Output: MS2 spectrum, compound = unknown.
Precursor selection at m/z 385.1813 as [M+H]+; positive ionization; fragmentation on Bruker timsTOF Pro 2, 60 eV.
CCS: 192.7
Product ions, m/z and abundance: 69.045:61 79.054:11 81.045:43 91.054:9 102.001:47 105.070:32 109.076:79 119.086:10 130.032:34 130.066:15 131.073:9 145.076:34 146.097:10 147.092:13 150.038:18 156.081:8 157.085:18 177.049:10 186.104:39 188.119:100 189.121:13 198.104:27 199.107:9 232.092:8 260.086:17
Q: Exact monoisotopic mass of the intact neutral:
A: 384.1732
Q: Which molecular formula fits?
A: C19H24N6OS
Q: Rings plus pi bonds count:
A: 11
Q: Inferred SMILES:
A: Cc1ccc(C)c(-n2c(C)nnc2SCC(=O)NCCCn2cccn2)c1
